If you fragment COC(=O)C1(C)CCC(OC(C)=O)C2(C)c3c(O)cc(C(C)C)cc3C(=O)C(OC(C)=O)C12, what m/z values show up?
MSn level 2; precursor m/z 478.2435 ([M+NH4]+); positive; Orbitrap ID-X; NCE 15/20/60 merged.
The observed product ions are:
193.1011 5
211.1117 31
224.0833 14
238.0989 20
239.1066 35
266.1301 10
281.1538 31
309.1485 5
341.1745 100
359.1851 36
401.1959 20
461.2170 5
